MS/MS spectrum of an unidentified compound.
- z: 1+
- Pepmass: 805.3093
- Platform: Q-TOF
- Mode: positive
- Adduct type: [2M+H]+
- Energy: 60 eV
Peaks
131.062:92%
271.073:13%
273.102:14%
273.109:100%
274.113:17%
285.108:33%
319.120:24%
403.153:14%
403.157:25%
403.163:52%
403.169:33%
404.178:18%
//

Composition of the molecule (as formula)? C18H17F3N8. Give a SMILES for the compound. FC(F)(F)c1cc(N2CCN(Cc3nc4ccccc4[nH]3)CC2)n2ncnc2n1. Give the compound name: 2-({4-[5-(trifluoromethyl)-[1,2,4]triazolo[1,5-a]pyrimidin-7-yl]piperazin-1-yl}methyl)-1H-1,3-benzodiazole.
